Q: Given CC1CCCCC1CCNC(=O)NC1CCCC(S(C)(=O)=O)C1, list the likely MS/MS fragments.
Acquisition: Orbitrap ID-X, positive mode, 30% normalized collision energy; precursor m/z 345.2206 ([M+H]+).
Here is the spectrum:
- LARGE, above 30% of base peak: 142.159 [C9H20N+] 178.090 [C7H16NO2S+]
- MEDIUM, 5-30%: 69.070 [C5H9+] 81.000 [CH5O2S+] 81.070 [C6H9+] 98.096 [C6H12N+] 161.063 [C7H13O2S+] 171.149 [C9H19N2O+] 185.165 [C10H21N2O+] 265.227 [C16H29N2O+] 345.220 [C17H33N2O3S+]
- SMALL, below 5%: 56.049 [C3H6N+] 57.070 [C4H9+] 83.085 [C6H11+] 291.171
